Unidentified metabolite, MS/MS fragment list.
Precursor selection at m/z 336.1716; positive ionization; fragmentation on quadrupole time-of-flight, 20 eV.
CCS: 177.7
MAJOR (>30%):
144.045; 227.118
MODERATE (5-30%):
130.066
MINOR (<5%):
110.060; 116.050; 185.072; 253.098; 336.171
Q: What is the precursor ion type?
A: [M+H]+
Q: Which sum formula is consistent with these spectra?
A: C20H21N3O2
Q: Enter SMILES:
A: c1nc(OC2CCN(C(=O)c3cccc4[nH]ccc34)CC2)ccc1C
